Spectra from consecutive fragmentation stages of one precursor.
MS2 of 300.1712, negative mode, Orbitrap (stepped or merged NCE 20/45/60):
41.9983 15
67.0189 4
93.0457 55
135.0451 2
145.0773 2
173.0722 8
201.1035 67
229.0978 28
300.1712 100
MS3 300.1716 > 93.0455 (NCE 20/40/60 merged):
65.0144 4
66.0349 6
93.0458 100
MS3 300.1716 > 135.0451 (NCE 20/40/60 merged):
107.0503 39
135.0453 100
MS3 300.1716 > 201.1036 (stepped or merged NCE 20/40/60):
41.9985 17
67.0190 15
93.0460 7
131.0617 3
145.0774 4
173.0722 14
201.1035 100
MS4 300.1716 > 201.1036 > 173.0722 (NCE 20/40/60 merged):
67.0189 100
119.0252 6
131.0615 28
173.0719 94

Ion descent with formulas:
C17H22N3O2- -(C12H17NO2)-> C5H5N2-
C17H22N3O2- -(C9H15N3)-> C8H7O2-
C17H22N3O2- -(C5H9NO)-> C12H13N2O- -(C2H4)-> C10H9N2O-
Adduct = [M-H]-
Formula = C17H23N3O2
Smiles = O=C(Nc1ccncc1)C1CCCCC1C(=O)N1CCCC1
